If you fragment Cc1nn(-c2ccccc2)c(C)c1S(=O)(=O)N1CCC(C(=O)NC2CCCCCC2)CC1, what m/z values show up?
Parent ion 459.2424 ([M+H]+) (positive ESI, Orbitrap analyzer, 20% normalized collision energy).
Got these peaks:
M/Z:
97.1010,111.0914,114.1277,173.1073,191.0484,207.1855,235.0540,287.1425,318.1270,346.1215,363.1481,459.2416
abundance:
0.123,0.048,0.025,0.168,0.216,0.058,0.071,0.966,0.109,0.190,0.065,1.000
annotation:
C7H13+,C6H11N2+,C7H16N+,C11H13N2+,C6H11N2O3S+,C13H23N2+,-,C13H23N2O3S+,C16H20N3O2S+,C17H20N3O3S+,C17H23N4O3S+,C24H35N4O3S+
